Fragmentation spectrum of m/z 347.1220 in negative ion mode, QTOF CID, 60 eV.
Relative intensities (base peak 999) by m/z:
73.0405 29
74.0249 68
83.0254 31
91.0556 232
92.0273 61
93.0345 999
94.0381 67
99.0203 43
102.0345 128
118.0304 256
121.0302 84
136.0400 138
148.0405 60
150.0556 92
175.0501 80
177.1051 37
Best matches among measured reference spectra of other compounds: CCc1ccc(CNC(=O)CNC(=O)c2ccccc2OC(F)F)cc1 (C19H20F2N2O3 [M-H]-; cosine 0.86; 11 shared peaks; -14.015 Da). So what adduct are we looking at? [M-H]-. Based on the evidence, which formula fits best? C18H18F2N2O3. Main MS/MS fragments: 150.0556 C8H8NO2-; 136.0400 C7H6NO2-; 102.0345 C7H4N-; 93.0345 C6H5O-; 91.0556 C7H7-. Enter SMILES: O=C(CNC(=O)c1ccccc1OC(F)F)NCCc1ccccc1.
